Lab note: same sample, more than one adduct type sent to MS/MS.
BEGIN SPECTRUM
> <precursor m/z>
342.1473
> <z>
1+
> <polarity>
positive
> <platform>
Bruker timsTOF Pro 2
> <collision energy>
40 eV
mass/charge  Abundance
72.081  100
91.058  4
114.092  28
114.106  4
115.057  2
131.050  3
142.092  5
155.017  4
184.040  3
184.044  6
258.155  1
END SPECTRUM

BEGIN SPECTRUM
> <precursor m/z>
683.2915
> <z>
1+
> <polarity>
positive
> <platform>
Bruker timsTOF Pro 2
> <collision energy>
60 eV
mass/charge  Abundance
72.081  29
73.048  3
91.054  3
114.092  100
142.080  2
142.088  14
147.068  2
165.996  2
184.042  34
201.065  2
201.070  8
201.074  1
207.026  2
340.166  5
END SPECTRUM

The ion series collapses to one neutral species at 341.1400 from 342.1473 as [M+H]+; 341.1421 from 683.2915 as [2M+H]+.
- Provide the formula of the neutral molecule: C15H23N3O4S
- Fragment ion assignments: from the [2M+H]+ precursor, 184.042 C8H10NO2S+; 142.088 C7H12NO2+; 114.092 C6H12NO+; 91.054 C7H7+; 72.081 C4H10N+
- Candidate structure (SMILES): CNS(=O)(=O)c1cccc(CNC(=O)C(NC(C)=O)C(C)C)c1
- Exam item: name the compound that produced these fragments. 2-acetamido-3-methyl-N-{[3-(methylsulfamoyl)phenyl]methyl}butanamide
